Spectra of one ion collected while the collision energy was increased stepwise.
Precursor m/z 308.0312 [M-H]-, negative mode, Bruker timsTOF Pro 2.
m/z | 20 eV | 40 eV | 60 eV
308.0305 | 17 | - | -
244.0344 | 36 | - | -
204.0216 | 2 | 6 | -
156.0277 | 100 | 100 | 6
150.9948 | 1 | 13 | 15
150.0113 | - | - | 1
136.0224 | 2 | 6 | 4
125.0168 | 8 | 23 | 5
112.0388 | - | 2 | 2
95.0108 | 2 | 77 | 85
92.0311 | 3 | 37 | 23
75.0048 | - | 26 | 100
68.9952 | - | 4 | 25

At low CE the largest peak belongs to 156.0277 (C4H5F3NO2-); by high CE, 75.0048 (C3HF2-) is largest.
{"fragments": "244.0344 C11H9ClF2NO-; 156.0277 C4H5F3NO2-; 150.9948 C8H4ClO-; 125.0168 C7H6Cl-; 95.0108 C3H2F3-; 92.0311 C3H4F2N-; 75.0048 C3HF2-; 68.9952 CF3-", "formula": "C12H11ClF3NO3", "name": "3-[2-(3-chlorophenyl)acetamido]-4,4,4-trifluorobutanoic acid", "smiles": "O=C(O)CC(NC(=O)Cc1cccc(Cl)c1)C(F)(F)F"}
